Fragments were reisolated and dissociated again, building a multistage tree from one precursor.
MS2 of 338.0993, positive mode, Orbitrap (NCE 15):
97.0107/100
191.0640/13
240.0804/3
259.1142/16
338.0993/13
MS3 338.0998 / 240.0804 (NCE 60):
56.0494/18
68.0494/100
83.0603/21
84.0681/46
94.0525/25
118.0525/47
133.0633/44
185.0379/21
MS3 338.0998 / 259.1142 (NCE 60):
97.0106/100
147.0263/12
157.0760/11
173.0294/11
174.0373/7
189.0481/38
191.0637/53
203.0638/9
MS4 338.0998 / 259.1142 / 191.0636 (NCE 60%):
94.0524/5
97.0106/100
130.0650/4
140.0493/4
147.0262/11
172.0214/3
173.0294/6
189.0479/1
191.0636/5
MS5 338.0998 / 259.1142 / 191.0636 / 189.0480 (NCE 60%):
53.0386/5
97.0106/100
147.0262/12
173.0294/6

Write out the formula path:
C15H20N3O2S2+, minus C5H6S gives C10H14N3O2S+
C15H20N3O2S2+, minus CH3O2S gives C14H17N3S+, minus C4H6N gives C10H11N2S+, minus H2 gives C10H9N2S+
- What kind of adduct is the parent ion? [M+H]+
- Top-ranked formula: C15H19N3O2S2
- What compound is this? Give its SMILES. CS(=O)(=O)c1ccc(N2CCN(Cc3cccs3)CC2)nc1
